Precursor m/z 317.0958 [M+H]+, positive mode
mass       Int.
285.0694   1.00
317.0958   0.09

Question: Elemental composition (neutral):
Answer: C16H16N2O3S
Question: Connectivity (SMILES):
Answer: COC(=O)c1c(NC(=O)c2ccncc2)sc2c1CCCC2
Question: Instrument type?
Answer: Orbitrap ID-X
Question: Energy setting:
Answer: NCE 20
